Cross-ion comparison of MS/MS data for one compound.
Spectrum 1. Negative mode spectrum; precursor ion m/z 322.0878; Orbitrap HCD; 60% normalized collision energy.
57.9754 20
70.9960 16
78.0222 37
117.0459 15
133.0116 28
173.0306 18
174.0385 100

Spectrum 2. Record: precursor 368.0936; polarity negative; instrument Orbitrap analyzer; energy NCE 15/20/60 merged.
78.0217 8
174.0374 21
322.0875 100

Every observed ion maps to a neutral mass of 323.0951 from 322.0878 as [M-H]-, 323.0954 from 368.0936 as [M+HCOO]-.
Q: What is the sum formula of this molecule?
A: C15H13N7S
Q: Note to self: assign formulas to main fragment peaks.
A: from the [M-H]- precursor, 174.0385 C10H8NS-; 173.0306 C10H7NS-
Q: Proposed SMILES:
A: c1ccc(-c2csc(CCNc3ccc4nnnn4n3)n2)cc1
Q: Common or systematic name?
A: N-[2-(4-phenyl-1,3-thiazol-2-yl)ethyl]tetraazolo[1,5-b]pyridazin-6-amine
